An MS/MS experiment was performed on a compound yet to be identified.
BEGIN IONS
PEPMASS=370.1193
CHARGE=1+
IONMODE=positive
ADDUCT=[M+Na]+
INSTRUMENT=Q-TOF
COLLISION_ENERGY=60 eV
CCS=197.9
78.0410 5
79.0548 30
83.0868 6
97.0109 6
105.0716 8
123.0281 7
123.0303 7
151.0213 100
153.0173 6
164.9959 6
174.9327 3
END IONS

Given [M+Na]+, one obtains M = 370.1193 - 22.9892 = 347.1301 Da.
At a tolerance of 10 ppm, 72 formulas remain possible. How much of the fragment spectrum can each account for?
C17H21N3O3S -0.8 ppm, 99%
C11H22N7O2PS +2.2 ppm, 99%
C14H19F2N3O5 +2.3 ppm, 99%
C10H18FN9O2S +3.6 ppm, 99%
C14H22FN3O4S -4.1 ppm, 99%
On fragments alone C17H21N3O3S and C14H19F2N3O5 are a draw. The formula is C17H21N3O3S (-0.8 ppm, RDBE 9).
The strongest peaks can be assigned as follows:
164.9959 C9H2NaO2+, loss of C8H19N3OS
151.0213 C8H7OS+, loss of C9H14N3NaO2
123.0303 C6H5NO2+, loss of C11H16N2NaOS
123.0281 C7H7S+, loss of C10H14N3NaO3
79.0548 C6H7+, loss of C11H14N3NaO3S
Our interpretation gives 4-[4-(methylsulfanyl)benzoyl]-3-[5-(propan-2-yl)-1,2,4-oxadiazol-3-yl]morpholine (C17H21N3O3S): CSc1ccc(C(=O)N2CCOCC2c2noc(C(C)C)n2)cc1
FYI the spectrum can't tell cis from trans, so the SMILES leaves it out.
